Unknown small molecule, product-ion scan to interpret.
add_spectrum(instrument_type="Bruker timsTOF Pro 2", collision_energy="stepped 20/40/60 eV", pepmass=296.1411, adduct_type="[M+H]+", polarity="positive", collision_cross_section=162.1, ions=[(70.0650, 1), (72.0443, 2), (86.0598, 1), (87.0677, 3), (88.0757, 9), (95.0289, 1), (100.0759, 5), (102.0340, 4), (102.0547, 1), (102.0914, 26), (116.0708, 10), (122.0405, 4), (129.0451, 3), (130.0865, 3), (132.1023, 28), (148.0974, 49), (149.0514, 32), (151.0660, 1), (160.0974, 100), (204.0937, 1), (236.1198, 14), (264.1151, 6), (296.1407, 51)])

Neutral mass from [M+H]+: 296.1411 - 1.0073 = 295.1338 Da.
Mass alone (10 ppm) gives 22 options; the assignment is C14H18FN3O3, error +2.0 ppm, RDBE 7.
Which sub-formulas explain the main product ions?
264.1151 C13H15FN3O2+, loss of methanol (CH4O)
236.1198 C12H15FN3O+, loss of C2H4O2
160.0974 C7H14NO3+, loss of C7H5FN2
149.0514 C8H6FN2+, loss of C6H13NO3
148.0974 C6H14NO3+, loss of C8H5FN2
132.1023 C6H14NO2+, loss of C8H5FN2O
116.0708 C5H10NO2+, loss of C9H9FN2O
102.0914 C5H12NO+, loss of C9H7FN2O2
88.0757 C4H10NO+, loss of C10H9FN2O2
Structural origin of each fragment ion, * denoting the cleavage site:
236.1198 *CN(CCOC)Cc1nc2c(F)cccc2[nH]1
160.0974 *CN(CCOC)CC(=O)OC
149.0514 *Cc1nc2c(F)cccc2[nH]1
148.0974 *N(CCOC)CC(=O)OC
Structure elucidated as COCCN(CC(=O)OC)Cc1nc2c(F)cccc2[nH]1; its formula is C14H18FN3O3.
